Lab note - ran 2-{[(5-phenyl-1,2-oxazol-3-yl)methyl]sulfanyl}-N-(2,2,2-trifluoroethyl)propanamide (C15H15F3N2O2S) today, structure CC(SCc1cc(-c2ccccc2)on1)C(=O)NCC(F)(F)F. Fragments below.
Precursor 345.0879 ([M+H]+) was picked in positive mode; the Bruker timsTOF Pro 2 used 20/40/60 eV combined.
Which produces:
> 30 % | 105.0339 218.0642
5–30 % | 77.0387 [C6H5+] 103.0546 115.0547 130.0657 [C9H8N+] 246.0589 [C13H12NO2S+] 345.0881 [C15H16F3N2O2S+]
